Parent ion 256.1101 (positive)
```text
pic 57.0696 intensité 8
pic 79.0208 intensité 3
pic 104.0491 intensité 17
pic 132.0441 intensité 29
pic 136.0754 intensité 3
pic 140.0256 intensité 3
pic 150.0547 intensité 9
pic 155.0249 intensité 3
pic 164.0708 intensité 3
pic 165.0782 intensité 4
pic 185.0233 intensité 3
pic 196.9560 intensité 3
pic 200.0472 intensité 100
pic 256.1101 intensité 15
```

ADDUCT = [M+H-H2O]+
FORMULA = C13H20ClNO3
FRAGMENTS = 200.0472 C9H11ClNO2+; 150.0547 C8H8NO2+; 132.0441 C8H6NO+
NEUTRAL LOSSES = C4H8 (butene) to 200.0472
SMILES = COc1c(O)ccc(C(O)CNC(C)(C)C)c1Cl
INSTRUMENT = Orbitrap ID-X
COLLISION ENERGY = NCE 20/30/60 merged
